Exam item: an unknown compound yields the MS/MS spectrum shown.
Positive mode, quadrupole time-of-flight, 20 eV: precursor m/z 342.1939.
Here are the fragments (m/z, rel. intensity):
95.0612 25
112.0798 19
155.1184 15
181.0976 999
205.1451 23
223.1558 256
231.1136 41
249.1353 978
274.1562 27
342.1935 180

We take [M+H]+, so the intact neutral weighs 342.1939 - 1.0073 = 341.1866 Da.
Taking C18H23N5O2 from the 30 candidates at 10 ppm (+4.2 ppm error, RDBE 10).
Identify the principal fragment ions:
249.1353 C12H17N4O2+, loss of C6H7N
231.1136 C13H15N2O2+, loss of C5H9N3
223.1558 C11H19N4O+, loss of C7H5NO
181.0976 C9H13N2O2+, loss of C9H11N3
Pieces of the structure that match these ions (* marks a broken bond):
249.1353 *C(=O)N1CCCC(C(=O)NCCn2cccn2)C1
231.1136 *C(=O)C1CCCN(C(=O)Nc2ccccc2)C1
223.1558 *N1CCCC(C(=O)NCCn2cccn2)C1
181.0976 *CCNC(=O)C1CCCN(C(*)=O)C1
Identified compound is N1-phenyl-N3-[2-(1H-pyrazol-1-yl)ethyl]piperidine-1,3-dicarboxamide; C18H23N5O2; O=C(NCCn1cccn1)C1CCCN(C(=O)Nc2ccccc2)C1
